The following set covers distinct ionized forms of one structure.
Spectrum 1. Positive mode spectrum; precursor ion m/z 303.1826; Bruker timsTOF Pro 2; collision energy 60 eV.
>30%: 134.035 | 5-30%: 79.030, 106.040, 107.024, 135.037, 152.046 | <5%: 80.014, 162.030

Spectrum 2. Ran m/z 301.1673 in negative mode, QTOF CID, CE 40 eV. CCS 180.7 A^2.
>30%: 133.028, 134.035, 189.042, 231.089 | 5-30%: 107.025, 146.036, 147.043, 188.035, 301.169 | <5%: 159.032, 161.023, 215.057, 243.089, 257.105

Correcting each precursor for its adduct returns 302.1753 from 303.1826 as [M+H]+, 302.1746 from 301.1673 as [M-H]-.
Neutral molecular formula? C16H22N4O2
Note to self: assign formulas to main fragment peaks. from the [M+H]+ precursor, 134.035 C6H4N3O+; 106.040 C5H4N3+
What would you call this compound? 5-[2,3-bis(propan-2-yl)azetidine-1-carbonyl]-1H,2H,3H-imidazo[4,5-b]pyridin-2-one
Structure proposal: CC(C)C1CN(C(=O)c2ccc3[nH]c(=O)[nH]c3n2)C1C(C)C
